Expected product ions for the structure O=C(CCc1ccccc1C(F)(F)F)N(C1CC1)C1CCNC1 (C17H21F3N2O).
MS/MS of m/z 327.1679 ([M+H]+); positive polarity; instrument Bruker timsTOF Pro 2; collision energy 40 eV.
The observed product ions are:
large (> 30 %) at m/z 110.097 [C7H12N+]	133.046	153.052	173.058 [C9H8F3+].
medium (5–30 %) at m/z 68.051 [C4H6N+]	70.067 [C4H8N+]	98.097 [C6H12N+]	127.124 [C7H15N2+]	159.042 [C8H6F3+].
small (≤ 5 %) at m/z 82.066 [C5H8N+]	84.082 [C5H10N+]	86.098 [C5H12N+]	239.119.
